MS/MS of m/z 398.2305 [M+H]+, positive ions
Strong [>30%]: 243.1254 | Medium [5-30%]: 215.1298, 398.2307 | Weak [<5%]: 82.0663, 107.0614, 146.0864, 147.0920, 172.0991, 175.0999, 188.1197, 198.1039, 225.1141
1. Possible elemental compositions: C14H33Cl2N9 (-0.9 ppm), C20H27N7O2 (+1.5 ppm), C18H32N5O3P (-2.7 ppm), C13H32FN9S2 (+6.6 ppm), C19H34F3NO2S (-7.6 ppm); 51 CHNOPSFCl formulas within 10 ppm
2. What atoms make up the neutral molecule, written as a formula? C20H27N7O2
3. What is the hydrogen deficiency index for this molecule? 11
4. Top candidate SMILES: Cc1cc(C)nc(-n2cc(C(=O)N3CCC4C(C3)NC(=O)N4C)c(C(C)C)n2)n1
5. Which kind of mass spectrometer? Bruker timsTOF Pro 2
6. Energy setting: stepped 20/40/60 eV
7. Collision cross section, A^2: 198.0
